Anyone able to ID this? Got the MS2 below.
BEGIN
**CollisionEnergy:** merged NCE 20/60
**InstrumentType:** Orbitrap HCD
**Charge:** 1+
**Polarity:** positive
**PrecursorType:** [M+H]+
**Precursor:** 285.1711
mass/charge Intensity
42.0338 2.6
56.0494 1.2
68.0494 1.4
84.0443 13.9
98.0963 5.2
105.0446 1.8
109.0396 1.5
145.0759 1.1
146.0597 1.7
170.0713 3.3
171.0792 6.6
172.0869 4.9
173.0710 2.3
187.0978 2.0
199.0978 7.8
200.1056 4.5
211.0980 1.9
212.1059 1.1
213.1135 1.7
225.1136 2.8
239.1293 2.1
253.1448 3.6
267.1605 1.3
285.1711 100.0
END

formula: C16H20N4O
smiles: C1CN(c2cc(C)nc(-c3cccnc3)n2)CCC1CO
